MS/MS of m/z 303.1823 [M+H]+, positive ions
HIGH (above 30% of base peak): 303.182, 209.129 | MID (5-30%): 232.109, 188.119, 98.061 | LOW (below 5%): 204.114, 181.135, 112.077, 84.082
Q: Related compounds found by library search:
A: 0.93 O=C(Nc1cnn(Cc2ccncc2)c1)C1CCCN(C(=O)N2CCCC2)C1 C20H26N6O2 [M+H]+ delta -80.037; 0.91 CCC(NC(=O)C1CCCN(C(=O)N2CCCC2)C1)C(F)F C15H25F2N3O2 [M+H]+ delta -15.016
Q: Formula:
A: C16H22N4O2
Q: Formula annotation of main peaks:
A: 232.109 C12H14N3O2+, 209.129 C11H17N2O2+, 188.119 C11H14N3+
Q: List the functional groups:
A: amide, urea, pyridine, piperidine, pyrrolidine
Q: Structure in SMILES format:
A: O=C(Nc1cccnc1)C1CCCN(C(=O)N2CCCC2)C1
Q: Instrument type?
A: Bruker timsTOF Pro 2
Q: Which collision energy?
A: 20 eV
Q: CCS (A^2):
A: 175.2
